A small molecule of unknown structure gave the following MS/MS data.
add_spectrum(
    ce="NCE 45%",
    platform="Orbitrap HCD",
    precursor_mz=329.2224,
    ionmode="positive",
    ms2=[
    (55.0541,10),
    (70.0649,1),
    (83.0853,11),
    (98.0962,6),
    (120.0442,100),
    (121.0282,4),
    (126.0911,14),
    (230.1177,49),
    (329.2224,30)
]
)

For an [M+H]+ ion, the uncharged species has mass 329.2224 - 1.0073 = 328.2151 Da.
Only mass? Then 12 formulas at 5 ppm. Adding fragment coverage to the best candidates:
C20H28N2O2 +0.1 ppm, 100%
C13H28N8S -2.0 ppm, 40%
C13H25FN8O +4.8 ppm, 73%
Second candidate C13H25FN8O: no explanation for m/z 230.1177. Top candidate C20H28N2O2: C14H16NO2+.
Most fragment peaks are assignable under C20H28N2O2, so it is kept (+0.1 ppm, RDBE 8).
Fragment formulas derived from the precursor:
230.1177 C14H16NO2+, loss of C6H13N
126.0911 C7H12NO+, loss of C13H17NO
120.0442 C7H6NO+, loss of C13H23NO
83.0853 C6H11+, loss of C14H18N2O2
55.0541 C4H7+, loss of C16H22N2O2
Fragmentation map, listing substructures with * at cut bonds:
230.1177 *C(=O)c1ccc(NC(=O)C2CCCCC2)cc1
83.0853 *C1CCCCC1
It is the C20H28N2O2 compound drawn as O=C(Nc1ccc(C(=O)N2CCCCCC2)cc1)C1CCCCC1.
